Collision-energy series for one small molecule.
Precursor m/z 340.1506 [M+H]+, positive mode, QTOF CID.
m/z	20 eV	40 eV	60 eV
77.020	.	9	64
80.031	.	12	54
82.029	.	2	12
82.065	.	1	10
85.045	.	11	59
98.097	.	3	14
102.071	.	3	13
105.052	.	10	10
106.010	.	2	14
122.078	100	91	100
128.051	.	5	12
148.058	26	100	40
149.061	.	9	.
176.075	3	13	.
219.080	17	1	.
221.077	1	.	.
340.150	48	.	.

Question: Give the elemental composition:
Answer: C13H23F2N3O3S
Question: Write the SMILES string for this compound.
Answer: CS(=O)(=O)N1CCC(CNC(=O)N2CCCC2C(F)F)CC1
